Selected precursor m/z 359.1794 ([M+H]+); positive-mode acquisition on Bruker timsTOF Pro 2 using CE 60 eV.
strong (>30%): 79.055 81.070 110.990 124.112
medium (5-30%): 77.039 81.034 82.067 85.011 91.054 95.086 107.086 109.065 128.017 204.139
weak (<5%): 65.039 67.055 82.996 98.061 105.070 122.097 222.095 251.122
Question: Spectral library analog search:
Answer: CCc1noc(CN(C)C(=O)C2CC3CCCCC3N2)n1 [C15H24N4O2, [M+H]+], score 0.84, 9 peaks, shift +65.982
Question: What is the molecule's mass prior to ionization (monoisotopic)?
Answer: 358.1715
Question: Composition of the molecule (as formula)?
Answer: C20H26N2O2S
Question: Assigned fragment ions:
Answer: 124.112 C8H14N+; 110.990 C5H3OS+; 107.086 C8H11+; 81.070 C6H9+; 79.055 C6H7+
Question: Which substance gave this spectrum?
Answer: N-(2-{spiro[2.3]hexane-1-carbonyl}-2-azabicyclo[3.3.1]nonan-8-yl)thiophene-3-carboxamide
Question: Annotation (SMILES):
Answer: O=C(NC1CCC2CCN(C(=O)C3CC34CCC4)C1C2)c1ccsc1
